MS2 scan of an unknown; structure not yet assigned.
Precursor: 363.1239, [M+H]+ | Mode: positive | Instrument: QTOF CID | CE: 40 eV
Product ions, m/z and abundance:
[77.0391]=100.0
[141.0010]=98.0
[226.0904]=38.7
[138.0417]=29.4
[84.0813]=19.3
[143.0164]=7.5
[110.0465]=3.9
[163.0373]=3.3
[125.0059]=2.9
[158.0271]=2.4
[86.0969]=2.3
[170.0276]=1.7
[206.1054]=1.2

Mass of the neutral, [M+H]+ basis: 363.1239 - 1.0073 = 362.1166 Da
Entry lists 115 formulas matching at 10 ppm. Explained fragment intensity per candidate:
C13H12F2N10O +0.7 ppm, 100%
C15H18N6O3S +1.4 ppm, 100%
C12H19FN6O4S -1.7 ppm, 100%
C10H13F3N10O2 -2.4 ppm, 100%
C13H20FN4O5P +3.0 ppm, 100%
Fragment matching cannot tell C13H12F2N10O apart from C15H18N6O3S; the correct formula is C15H18N6O3S (+1.4 ppm, RDBE 10).
Diagnostic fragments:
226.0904 C11H16NO2S+, loss of C4H3N5O
143.0164 C6H7O2S+, loss of C9H12N6O
141.0010 C6H5O2S+, loss of C9H14N6O
138.0417 C4H4N5O+, loss of C11H15NO2S
110.0465 C3H4N5+, loss of C12H15NO3S
84.0813 C5H10N+, loss of C10H9N5O3S
77.0391 C6H5+, loss of C9H14N6O3S; phenyl
Everything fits CC(C)(C)C(NS(=O)(=O)c1ccccc1)c1nc(-c2nnc[nH]2)no1, a C15H18N6O3S molecule.
Note: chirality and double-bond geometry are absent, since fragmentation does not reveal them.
